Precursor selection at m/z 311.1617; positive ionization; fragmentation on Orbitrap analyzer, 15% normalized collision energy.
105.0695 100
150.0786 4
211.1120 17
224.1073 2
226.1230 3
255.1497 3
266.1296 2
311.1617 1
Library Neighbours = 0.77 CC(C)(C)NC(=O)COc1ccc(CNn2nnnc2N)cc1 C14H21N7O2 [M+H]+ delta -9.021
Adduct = [M+H]+
Formula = C16H18N6O
Smiles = Cc1cccc(COc2ccc(CNn3nnnc3N)cc2)c1
